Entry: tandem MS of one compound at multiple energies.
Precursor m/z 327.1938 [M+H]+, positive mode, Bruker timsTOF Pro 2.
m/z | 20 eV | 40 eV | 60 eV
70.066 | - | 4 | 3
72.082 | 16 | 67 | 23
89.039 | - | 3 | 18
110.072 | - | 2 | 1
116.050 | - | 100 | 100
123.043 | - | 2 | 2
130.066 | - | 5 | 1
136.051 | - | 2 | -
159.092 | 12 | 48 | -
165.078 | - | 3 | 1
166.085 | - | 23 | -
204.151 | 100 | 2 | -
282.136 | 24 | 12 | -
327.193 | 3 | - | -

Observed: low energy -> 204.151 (C12H18N3+) base peak; high energy -> 116.050 (C8H6N+) base peak.
1. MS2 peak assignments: 282.136 C15H16N5O+, 204.151 C12H18N3+, 166.085 C7H10N4O+, 159.092 C10H11N2+, 116.050 C8H6N+, 89.039 C7H5+, 72.082 C4H10N+
2. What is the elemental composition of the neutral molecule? C17H22N6O
3. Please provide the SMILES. CN(C)CCN(Cc1ccc(C#N)cc1)C(=O)Nc1cnn(C)c1
